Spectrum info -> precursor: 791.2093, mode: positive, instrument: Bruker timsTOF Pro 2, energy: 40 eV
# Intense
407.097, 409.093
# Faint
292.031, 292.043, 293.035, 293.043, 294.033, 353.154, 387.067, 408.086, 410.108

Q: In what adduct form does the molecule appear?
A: [2M+Na]+
Q: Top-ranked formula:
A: C17H21ClN2O6
Q: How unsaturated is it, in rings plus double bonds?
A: 8
